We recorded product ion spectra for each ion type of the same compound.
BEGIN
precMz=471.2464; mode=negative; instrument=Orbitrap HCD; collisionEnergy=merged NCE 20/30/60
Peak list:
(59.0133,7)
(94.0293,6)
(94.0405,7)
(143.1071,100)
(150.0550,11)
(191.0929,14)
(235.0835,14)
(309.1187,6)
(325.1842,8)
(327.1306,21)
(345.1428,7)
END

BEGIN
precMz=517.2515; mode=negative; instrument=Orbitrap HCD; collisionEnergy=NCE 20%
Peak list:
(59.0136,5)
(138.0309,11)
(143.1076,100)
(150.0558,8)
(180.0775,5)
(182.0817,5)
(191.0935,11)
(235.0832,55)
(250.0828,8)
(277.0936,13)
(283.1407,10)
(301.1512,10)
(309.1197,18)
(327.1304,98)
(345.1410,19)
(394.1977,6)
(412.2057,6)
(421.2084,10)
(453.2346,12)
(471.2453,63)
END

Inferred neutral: 472.2537 from 471.2464 as [M-H]-, 472.2533 from 517.2515 as [M+HCOO]-
What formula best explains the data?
C21H36N4O8
Fragment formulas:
from the [M+HCOO]- precursor, 471.2453 C21H35N4O8-; 345.1410 C13H21N4O7-; 327.1304 C13H19N4O6-; 235.0832 C10H11N4O3-; 143.1076 C8H15O2-
Molecule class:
Fatty Acyls / Fatty acid esters
Predicted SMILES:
CCCCCCCC(=O)OCC(O)C(OC)C1OC(C(=O)O)=CC(N=C(N)N)C1NC(C)=O
Compound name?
Laninamivir octanoate
